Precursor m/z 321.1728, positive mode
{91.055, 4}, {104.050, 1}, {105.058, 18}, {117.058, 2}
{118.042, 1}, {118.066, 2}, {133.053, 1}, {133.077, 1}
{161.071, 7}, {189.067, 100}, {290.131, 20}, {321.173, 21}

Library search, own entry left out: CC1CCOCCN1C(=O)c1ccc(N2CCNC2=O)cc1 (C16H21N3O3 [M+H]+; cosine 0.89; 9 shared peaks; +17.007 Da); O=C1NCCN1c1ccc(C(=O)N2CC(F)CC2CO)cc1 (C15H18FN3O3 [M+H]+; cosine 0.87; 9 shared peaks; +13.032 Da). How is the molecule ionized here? [M+H]+. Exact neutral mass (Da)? 320.1649. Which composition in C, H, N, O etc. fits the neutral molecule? C16H21FN4O2. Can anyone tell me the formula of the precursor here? C16H22FN4O2+. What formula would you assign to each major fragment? 290.131 C15H17FN3O2+; 189.067 C10H9N2O2+; 161.071 C9H9N2O+. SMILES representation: CNCC1CC(F)CN1C(=O)c1ccc(N2CCNC2=O)cc1. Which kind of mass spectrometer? Bruker timsTOF Pro 2. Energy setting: stepped 20/40/60 eV. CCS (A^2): 181.9.
